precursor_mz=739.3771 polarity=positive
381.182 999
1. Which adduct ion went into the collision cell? [2M+Na]+
2. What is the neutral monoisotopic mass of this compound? 358.1926
3. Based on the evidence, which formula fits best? C17H30N2O4S
4. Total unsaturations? 4
5. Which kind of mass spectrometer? Bruker timsTOF Pro 2
6. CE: 40 eV
7. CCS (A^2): 261.6
